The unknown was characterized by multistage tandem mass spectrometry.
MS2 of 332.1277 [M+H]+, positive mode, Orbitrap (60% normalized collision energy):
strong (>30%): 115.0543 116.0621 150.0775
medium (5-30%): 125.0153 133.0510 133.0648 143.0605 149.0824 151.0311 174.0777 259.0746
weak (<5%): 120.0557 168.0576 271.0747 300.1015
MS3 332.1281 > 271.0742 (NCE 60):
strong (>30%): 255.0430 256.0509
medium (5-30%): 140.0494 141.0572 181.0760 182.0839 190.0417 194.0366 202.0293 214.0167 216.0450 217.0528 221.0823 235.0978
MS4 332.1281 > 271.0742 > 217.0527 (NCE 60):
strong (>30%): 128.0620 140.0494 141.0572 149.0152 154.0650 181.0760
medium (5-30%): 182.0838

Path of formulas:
C16H19ClN5O+ -(C2H7NO)-> C14H12ClN4+ -(C2H2N2)-> C12H10ClN2+
- Formula: C16H18ClN5O
- Suggested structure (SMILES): COC(C)(CNc1ncnc2c1cnn2C)c1cccc(Cl)c1
